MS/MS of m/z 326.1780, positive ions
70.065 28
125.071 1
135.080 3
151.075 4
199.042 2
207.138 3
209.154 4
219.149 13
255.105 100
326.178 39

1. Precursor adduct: [M+H]+
2. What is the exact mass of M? 325.1712
3. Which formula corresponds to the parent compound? C17H27NO3S
4. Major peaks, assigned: 255.105 C13H19O3S+, 135.080 C9H11O+, 70.065 C4H8N+
5. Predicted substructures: sulfonamide, benzene ring, pyrrolidine
6. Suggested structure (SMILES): N1(S(=O)(=O)c2ccc(OCCCC)c(C(C)C)c2)CCCC1
7. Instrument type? Orbitrap ID-X
8. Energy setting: 20% (normalized)
